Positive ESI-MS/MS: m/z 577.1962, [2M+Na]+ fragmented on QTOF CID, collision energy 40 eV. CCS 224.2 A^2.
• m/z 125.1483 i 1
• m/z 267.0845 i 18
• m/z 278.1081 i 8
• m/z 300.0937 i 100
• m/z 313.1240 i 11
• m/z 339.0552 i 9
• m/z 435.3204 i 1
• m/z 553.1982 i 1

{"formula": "C14H13F2N3O"}
